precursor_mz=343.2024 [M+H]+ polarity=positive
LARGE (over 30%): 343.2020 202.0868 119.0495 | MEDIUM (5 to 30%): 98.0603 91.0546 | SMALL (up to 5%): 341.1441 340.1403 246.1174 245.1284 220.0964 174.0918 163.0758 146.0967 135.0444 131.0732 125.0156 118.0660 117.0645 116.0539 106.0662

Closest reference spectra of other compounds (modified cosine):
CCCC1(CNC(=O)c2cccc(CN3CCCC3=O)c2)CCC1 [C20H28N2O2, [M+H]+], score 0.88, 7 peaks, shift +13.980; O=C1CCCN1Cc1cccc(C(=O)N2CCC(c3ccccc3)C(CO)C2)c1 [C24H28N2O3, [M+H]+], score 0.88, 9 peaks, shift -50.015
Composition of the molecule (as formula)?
C20H26N2O3
Label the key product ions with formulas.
202.0868 C12H12NO2+, 174.0918 C11H12NO+, 119.0495 C8H7O+, 98.0603 C5H8NO+, 91.0546 C7H7+
Marker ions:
91.0546 = benzyl/tropylium
Structure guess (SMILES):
O=C1CCCN1Cc1cccc(C(=O)N2CCOC3CCCCC32)c1
Best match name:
1-{[3-(octahydro-2H-1,4-benzoxazine-4-carbonyl)phenyl]methyl}pyrrolidin-2-one
Instrument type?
Bruker timsTOF Pro 2
CE:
stepped 20/40/60 eV
CCS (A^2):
182.7
